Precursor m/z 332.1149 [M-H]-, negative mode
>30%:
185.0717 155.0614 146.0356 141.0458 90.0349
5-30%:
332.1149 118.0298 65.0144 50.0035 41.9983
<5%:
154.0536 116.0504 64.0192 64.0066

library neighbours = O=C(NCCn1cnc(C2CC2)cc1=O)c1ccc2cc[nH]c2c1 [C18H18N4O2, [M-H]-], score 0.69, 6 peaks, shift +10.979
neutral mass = 333.1226
candidate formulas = C10H25ClN3O5P (+0.4 ppm), C18H15N5O2 (-1.2 ppm), C8H21F2N7OS2 (+1.4 ppm), C9H23N3O8S (+4.8 ppm); 31 CHNOPSFCl formulas within 5 ppm
formula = C18H15N5O2
diagnostic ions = 41.9983 = cyanate
smiles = O=C(NCCn1nnc2ccccc2c1=O)c1c[nH]c2ccccc12
instrument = Orbitrap ID-X, MSn scans merged into one pseudo-MS2
collision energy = NCE 20/30/40/60 merged
